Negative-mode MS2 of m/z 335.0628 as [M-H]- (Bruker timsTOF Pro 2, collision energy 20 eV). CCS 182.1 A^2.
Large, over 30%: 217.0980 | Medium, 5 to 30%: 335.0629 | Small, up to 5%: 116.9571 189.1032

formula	C16H17ClN2O2S
smiles	Cc1cc(C)c(NC(=O)CNC(=O)c2cc(Cl)cs2)c(C)c1
